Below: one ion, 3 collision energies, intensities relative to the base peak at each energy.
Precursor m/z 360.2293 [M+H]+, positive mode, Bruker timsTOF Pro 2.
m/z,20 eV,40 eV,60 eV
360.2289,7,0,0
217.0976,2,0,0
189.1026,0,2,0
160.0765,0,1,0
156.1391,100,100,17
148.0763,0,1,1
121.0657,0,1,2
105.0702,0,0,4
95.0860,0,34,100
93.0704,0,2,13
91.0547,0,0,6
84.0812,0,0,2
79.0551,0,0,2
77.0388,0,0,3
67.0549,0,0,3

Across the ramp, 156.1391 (C9H18NO+) is the base peak at the low end and 95.0860 (C7H11+) at the high end.
Q: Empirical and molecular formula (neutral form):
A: C20H29N3O3
Q: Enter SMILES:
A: Cc1cc(C)cc(OCc2noc(CN(C)C3CCC(CO)CC3)n2)c1
Q: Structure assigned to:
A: {4-[({3-[(3,5-dimethylphenoxy)methyl]-1,2,4-oxadiazol-5-yl}methyl)(methyl)amino]cyclohexyl}methanol
